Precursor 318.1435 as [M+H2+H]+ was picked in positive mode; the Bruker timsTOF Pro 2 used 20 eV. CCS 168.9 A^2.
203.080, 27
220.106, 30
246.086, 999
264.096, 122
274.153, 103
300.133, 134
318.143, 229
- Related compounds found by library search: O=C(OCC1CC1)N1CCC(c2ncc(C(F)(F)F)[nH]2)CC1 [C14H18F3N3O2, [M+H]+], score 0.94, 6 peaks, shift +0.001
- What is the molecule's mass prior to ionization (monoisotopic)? 315.1219
- Which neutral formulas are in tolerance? C16H17N3O4 (-4.2 ppm), C9H17N9O2S (-6.4 ppm), C12H24F2NO2PS (-8.8 ppm); 43 CHNOPSFCl formulas within 10 ppm
- Based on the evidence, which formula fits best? C16H17N3O4
- Elemental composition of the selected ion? C16H20N3O4+
- Peak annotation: 300.133 C16H18N3O3+, 246.086 C12H12N3O3+
- Equivalents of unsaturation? 10
- Identify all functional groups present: carboxylic acid; amide; phenol; benzene ring; pyrazole
- Annotation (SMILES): O=C(NC(CC1CC1)C(=O)O)c1cc(-c2ccccc2O)[nH]n1
